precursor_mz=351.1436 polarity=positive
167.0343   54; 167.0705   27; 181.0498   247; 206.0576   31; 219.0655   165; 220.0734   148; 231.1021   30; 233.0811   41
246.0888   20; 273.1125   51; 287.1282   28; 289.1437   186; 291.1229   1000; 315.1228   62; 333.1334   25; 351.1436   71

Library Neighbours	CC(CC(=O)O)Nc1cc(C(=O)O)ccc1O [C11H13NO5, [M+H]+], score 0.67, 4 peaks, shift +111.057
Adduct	[M+H]+
Neutral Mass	350.1366
Formula	C18H22O7
Fragments	315.1228 C18H19O5+; 291.1229 C16H19O5+; 289.1437 C17H21O4+; 273.1125 C16H17O4+; 233.0811 C13H13O4+; 220.0734 C12H12O4+; 219.0655 C12H11O4+; 206.0576 C11H10O4+
Smiles	OC(=O)CCCCC(O)Cc1cc(=O)c2c(OC)cc(OC)cc2o1
Instrument	Orbitrap ID-X
Collision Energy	NCE 45
